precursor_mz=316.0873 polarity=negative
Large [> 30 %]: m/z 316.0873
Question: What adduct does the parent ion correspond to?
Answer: [M-H]-
Question: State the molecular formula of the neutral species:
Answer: C14H15N5O2S
Question: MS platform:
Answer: Orbitrap ID-X
Question: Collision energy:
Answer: NCE 20%
